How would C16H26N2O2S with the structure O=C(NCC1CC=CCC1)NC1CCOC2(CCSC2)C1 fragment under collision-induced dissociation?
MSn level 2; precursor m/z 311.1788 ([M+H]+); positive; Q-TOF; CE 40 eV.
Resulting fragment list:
74.0604(57.4) "C3H8NO+";
79.0542(23.3) "C6H7+";
93.0704(52.4) "C7H9+";
95.0864(71.4) "C7H11+";
97.0111(38.6) "C5H5S+";
105.0709(100.0) "C8H9+";
111.0267(25.7) "C6H7S+";
112.1128(21.6) "C7H14N+";
113.0423(28.1) "C6H9S+";
139.0586(36.3) "C8H11S+";
157.0690(34.0) "C8H13OS+";
174.0951(24.6) "C8H16NOS+"
